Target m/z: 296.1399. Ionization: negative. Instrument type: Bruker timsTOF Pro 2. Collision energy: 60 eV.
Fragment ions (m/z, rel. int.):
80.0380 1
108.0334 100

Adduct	[M-H]-
Formula	C17H19N3O2
Smiles	COc1ncccc1NC(=O)NC(c1ccccc1)C1CC1
